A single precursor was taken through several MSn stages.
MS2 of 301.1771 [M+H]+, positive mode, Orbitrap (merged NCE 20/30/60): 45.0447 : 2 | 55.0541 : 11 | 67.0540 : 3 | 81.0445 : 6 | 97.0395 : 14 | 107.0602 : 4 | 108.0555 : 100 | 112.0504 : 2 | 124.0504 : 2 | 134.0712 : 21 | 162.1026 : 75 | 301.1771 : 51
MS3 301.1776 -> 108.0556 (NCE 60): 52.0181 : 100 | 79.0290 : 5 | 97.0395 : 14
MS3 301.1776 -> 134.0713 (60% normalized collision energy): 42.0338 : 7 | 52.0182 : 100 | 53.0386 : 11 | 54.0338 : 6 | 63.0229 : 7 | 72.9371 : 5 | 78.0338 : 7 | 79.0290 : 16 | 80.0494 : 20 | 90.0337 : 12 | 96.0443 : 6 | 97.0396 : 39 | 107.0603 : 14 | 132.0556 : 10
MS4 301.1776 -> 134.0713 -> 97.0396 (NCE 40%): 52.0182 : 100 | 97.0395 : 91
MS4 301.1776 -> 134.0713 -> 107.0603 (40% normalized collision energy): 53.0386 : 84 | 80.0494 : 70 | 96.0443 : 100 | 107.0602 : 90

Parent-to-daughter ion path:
C15H21N6O+ -(C10H15N3O)-> C5H6N3+
C15H21N6O+ -(C8H13N3O)-> C7H8N3+ -(CHN)-> C6H7N2+
Candidate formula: C15H20N6O
Predicted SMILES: CCOc1cc(NC2CCN(c3cnccn3)CC2)ncn1
